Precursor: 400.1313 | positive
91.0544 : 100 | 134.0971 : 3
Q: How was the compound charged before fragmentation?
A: [M+H]+
Q: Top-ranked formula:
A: C18H20F3N3O2S
Q: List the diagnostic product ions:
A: 91.0544 = benzyl/tropylium
Q: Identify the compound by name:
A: 4-benzyl-2-methyl-1-{[6-(trifluoromethyl)pyridin-3-yl]sulfonyl}piperazine
Q: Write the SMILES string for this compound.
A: CC1CN(Cc2ccccc2)CCN1S(=O)(=O)c1ccc(C(F)(F)F)nc1
Q: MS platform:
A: Bruker timsTOF Pro 2
Q: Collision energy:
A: 60 eV
Q: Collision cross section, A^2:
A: 193.6
